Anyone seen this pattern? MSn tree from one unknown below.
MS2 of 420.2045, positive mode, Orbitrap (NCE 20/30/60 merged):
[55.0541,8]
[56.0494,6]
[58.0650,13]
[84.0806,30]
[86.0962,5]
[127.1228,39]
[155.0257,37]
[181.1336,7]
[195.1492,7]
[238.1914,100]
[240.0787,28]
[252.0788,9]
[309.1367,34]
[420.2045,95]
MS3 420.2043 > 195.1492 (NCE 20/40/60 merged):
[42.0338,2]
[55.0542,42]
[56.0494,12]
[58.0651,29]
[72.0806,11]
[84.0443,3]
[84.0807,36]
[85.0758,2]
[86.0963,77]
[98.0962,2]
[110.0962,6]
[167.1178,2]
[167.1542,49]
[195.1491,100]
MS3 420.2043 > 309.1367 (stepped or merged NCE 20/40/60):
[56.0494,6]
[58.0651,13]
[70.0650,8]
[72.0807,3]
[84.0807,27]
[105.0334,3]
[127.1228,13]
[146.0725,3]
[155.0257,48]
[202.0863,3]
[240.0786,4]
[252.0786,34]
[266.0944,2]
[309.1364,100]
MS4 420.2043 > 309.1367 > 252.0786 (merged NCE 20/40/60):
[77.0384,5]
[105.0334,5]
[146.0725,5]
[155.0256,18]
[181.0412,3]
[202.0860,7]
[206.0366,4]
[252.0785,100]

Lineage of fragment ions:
C22H31ClN3O3+ -(C11H12ClNO2)-> C11H19N2O+
C22H31ClN3O3+ -(C6H9NO)-> C16H22ClN2O2+ -(C3H7N)-> C13H15ClNO2+
{"adduct": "[M+H]+", "formula": "C22H30ClN3O3", "smiles": "COc1ccc(CC(=O)N2CCCN(C3CCN(CC4CC4)C3=O)CC2)cc1Cl", "name": "3-{4-[2-(3-CHLORO-4-METHOXYPHENYL)ACETYL]-1,4-DIAZEPAN-1-YL}-1-(CYCLOPROPYLMETHYL)PYRROLIDIN-2-ONE"}
